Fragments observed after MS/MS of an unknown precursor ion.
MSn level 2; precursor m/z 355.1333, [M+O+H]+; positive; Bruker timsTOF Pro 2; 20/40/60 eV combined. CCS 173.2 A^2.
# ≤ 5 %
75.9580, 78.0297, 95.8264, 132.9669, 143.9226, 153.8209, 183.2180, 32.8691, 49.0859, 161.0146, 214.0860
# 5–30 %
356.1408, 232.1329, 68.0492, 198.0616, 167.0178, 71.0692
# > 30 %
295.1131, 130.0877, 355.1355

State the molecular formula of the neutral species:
C16H22N2O4S
Write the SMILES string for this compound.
O=C1CCCN1c1ccc(S(=O)(=O)N2CCCC(CO)C2)cc1
